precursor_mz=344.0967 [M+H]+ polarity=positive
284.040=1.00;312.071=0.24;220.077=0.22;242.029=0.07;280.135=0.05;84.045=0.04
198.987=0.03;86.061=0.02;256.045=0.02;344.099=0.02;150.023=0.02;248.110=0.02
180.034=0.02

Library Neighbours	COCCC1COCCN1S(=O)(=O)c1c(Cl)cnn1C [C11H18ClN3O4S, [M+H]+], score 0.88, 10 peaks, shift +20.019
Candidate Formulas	C15H18FNO5S (+1.3 ppm), C10H16ClF6N3O (+2.4 ppm), C12H22FNO5S2 (-8.5 ppm); 83 CHNOPSFCl formulas within 10 ppm
Formula	C15H18FNO5S
Fragments	312.071 C14H15FNO4S+, 284.040 C12H11FNO4S+, 242.029 C10H9FNO3S+
Smiles	COCCC1COCCN1S(=O)(=O)c1cc2cc(F)ccc2o1
Name	4-[(5-fluoro-1-benzofuran-2-yl)sulfonyl]-3-(2-methoxyethyl)morpholine
Instrument	Bruker timsTOF Pro 2
Collision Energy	20 eV
Ccs	168.8
